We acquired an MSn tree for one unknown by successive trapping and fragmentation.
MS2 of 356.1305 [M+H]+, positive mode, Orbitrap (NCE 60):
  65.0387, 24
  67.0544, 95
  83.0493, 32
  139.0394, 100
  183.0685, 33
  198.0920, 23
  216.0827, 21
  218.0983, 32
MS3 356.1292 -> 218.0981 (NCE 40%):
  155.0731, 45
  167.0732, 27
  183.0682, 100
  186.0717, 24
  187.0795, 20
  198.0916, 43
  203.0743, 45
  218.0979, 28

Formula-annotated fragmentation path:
C20H19FNO4+ -(C7H6O3)-> C13H13FNO+
1. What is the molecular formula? C20H18FNO4
2. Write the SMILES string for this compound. COc1cccc(-c2ccc(NC(=O)C3=C(C(=O)O)CCC3)c(F)c2)c1
3. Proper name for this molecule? Vidofludimus
